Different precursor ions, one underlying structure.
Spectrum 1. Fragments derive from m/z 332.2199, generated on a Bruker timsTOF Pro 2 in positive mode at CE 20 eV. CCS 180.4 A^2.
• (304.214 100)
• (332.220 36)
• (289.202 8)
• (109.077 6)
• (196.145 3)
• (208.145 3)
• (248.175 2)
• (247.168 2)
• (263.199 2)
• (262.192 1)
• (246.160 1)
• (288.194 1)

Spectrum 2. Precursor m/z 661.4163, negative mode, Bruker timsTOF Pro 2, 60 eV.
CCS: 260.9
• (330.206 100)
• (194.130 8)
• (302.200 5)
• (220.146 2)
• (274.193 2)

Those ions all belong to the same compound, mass 331.2126 from 332.2199 as [M+H]+, 331.2118 from 661.4163 as [2M-H]-.
Determine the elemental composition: C16H25N7O. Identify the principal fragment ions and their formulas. from the [2M-H]- precursor, 330.206 C16H24N7O-; 194.130 C10H16N3O-. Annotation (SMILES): COCc1cc(N2CCC(Cc3nnn[nH]3)C2)nc(C(C)(C)C)n1.
